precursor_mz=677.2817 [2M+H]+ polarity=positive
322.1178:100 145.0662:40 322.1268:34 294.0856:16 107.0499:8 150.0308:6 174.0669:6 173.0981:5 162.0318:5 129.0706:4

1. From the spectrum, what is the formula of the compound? C18H18N4O3
2. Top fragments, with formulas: 322.1178 C18H16N3O3+; 294.0856 C16H12N3O3+; 145.0662 C10H9O+
3. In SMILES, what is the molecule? c12ccccc1OC1(CC2)CCN(C(=O)c2nccnc2C(N)=O)C1
4. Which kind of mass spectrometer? Bruker timsTOF Pro 2
5. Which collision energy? 60 eV
6. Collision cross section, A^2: 261.0
